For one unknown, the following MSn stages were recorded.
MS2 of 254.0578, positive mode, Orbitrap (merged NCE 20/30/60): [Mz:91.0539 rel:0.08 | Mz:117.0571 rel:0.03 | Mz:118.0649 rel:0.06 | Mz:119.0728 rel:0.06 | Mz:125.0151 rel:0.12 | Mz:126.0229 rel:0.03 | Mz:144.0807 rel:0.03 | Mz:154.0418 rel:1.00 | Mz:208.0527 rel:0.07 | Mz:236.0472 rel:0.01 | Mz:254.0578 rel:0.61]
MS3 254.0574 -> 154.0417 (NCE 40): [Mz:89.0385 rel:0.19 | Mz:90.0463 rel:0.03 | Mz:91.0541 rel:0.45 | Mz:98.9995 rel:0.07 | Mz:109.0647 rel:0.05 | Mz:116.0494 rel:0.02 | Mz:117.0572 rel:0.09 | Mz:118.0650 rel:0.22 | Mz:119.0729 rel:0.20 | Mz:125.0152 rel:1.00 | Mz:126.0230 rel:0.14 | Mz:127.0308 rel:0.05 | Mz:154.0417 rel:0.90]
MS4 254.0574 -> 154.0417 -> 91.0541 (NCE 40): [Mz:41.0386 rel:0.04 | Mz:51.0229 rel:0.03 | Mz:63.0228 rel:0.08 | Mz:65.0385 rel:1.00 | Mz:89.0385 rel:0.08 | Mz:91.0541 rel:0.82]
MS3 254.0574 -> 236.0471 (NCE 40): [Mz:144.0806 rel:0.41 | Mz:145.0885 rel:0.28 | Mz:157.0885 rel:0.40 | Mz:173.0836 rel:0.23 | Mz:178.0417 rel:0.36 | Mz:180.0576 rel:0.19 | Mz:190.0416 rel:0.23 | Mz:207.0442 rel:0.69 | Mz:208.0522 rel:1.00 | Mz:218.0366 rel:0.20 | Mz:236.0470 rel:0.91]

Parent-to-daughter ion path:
C12H13ClNO3+ -(C4H4O3)-> C8H9ClN+ -(CH2ClN)-> C7H7+
C12H13ClNO3+ -(H2O)-> C12H11ClNO2+
{"adduct": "[M+H]+", "formula": "C12H12ClNO3", "smiles": "Cc1ccc(Cl)cc1N1CC(C(=O)O)CC1=O"}
